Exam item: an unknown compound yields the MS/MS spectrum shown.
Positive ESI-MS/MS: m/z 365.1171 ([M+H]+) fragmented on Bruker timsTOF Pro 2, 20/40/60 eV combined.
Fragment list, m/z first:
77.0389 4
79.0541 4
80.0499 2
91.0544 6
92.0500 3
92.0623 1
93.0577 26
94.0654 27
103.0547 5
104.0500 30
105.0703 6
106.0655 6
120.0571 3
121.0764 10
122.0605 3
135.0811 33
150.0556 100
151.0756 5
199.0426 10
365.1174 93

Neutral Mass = 364.1093
Precursor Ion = C17H21N2O5S+
Fragments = 150.0556 C8H8NO2+; 135.0811 C9H11O+; 104.0500 C7H6N+; 94.0654 C6H8N+; 93.0577 C6H7N+
Diagnostic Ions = 77.0389 = phenyl
Formula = C17H20N2O5S
Rdbe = 9
Smiles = c1(S(=O)(=O)NC(Cc2ccncc2)C(=O)O)cc(C)c(OC)cc1C
